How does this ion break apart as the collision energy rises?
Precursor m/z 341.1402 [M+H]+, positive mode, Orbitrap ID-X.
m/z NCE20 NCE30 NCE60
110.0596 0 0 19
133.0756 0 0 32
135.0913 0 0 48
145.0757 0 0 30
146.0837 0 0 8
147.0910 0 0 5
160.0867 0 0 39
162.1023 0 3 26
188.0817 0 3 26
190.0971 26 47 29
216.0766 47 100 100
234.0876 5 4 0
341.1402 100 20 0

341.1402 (C18H18FN4O2+) rules the low-energy spectrum, and 216.0766 (C11H10N3O2+) rules the high-energy one.
Main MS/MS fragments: 216.0766 C11H10N3O2+, 190.0971 C10H12N3O+, 188.0817 C10H10N3O+, 162.1023 C9H12N3+, 160.0867 C9H10N3+, 145.0757 C9H9N2+, 133.0756 C8H9N2+
Write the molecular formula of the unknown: C18H17FN4O2
Report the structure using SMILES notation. Cc1ccn2c(=O)c(NC(=O)Nc3ccc(C)c(F)c3)c(C)nc2c1
